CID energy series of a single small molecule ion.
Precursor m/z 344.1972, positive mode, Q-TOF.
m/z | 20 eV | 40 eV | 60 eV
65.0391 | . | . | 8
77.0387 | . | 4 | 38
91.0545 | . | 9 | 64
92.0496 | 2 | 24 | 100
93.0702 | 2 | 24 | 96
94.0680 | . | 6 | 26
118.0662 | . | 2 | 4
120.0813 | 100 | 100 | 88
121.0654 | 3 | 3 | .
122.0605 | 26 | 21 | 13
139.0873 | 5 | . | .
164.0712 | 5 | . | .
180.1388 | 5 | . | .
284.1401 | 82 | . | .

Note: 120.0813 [C8H10N+] is the top peak at low CE, replaced by 92.0496 [C6H6N+] once the energy is high.
Ionized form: [M+H]+
Proposed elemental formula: C19H25N3O3
SMILES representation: COc1ncccc1CNC(=O)NCc1ccccc1COC(C)C
